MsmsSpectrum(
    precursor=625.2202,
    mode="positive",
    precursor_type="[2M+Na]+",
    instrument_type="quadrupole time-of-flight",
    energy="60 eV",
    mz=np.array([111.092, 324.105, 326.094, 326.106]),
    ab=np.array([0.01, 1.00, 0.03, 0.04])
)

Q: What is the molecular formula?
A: C14H20FNO3S
